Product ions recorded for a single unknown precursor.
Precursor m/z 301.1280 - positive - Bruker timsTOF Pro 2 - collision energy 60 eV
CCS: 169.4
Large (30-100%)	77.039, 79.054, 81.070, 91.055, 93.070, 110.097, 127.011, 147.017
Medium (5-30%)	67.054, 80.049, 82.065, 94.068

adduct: [M+H]+
neutral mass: 300.1198
fragments: 147.017 C5H2F3N2+; 127.011 C5HF2N2+; 110.097 C7H12N+; 93.070 C7H9+; 91.055 C7H7+; 81.070 C6H9+; 79.054 C6H7+; 77.039 C6H5+
formula: C13H15F3N4O
rdbe: 7
smiles: O=C(NC12CCCC1CNC2)c1cc(C(F)(F)F)ncn1
name: rac-N-[(3aR,6aS)-octahydrocyclopenta[c]pyrrol-3a-yl]-6-(trifluoromethyl)pyrimidine-4-carboxamide
